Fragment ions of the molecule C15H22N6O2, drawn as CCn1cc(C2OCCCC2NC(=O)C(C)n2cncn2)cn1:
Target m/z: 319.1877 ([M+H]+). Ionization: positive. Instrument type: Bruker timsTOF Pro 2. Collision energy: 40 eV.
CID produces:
{"mz": [179.118, 161.108, 151.087, 150.079, 149.108, 137.071, 135.092, 124.076, 123.092, 123.056, 109.076, 97.076, 96.081, 96.053, 83.050, 81.045],
 "relInt": [100, 5, 46, 5, 4, 6, 6, 5, 27, 5, 96, 8, 4, 7, 3, 14]}
